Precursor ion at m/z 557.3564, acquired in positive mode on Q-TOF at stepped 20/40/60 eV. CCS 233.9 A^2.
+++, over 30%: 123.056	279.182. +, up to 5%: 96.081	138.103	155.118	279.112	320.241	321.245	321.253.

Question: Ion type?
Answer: [2M+H]+
Question: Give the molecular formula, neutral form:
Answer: C14H22N4O2
Question: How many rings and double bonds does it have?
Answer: 6
Question: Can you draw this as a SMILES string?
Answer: n1(C)cc(C(=O)N2CCOC3CCN(C)CC32)c(C)n1
